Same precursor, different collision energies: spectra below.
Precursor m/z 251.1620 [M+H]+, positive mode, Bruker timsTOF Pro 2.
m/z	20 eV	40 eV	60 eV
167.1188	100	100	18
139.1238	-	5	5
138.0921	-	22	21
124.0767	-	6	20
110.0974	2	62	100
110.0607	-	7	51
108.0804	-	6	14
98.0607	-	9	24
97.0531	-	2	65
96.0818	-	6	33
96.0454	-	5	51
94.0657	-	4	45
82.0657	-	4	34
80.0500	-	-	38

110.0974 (C7H12N+) becomes the base peak at high energy, while 167.1188 (C9H15N2O+) holds that role at low energy.
Question: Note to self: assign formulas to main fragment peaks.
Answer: 167.1188 C9H15N2O+, 138.0921 C8H12NO+, 124.0767 C7H10NO+, 110.0974 C7H12N+, 110.0607 C6H8NO+, 108.0804 C7H10N+, 98.0607 C5H8NO+, 97.0531 C3H5N4+
Question: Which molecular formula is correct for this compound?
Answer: C11H18N6O
Question: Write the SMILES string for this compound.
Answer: CN1CC2C(CCCN2Cc2nnnn2C)C1=O
